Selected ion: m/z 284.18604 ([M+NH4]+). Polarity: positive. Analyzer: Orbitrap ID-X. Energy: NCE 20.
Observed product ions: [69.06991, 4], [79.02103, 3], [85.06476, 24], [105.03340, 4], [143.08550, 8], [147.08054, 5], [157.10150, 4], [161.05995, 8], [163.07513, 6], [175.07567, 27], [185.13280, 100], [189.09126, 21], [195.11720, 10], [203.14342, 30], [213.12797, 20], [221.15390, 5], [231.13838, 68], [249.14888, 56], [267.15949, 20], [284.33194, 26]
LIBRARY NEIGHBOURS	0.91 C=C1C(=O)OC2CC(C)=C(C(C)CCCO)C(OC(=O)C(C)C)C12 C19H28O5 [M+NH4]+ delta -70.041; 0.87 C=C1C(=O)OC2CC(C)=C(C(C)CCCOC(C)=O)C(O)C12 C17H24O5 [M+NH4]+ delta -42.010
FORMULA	C15H22O4
PRECURSOR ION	C15H26NO4+
FRAGMENTS	249.14888 C15H21O3+, 231.13838 C15H19O2+, 185.13280 C14H17+
RDBE	5
CLASS	Prenol lipids / Terpene lactones
SMILES	C=C1C(=O)OC2CC(C)=C(C(C)CCCO)C(O)C12
NAME	britannilactone
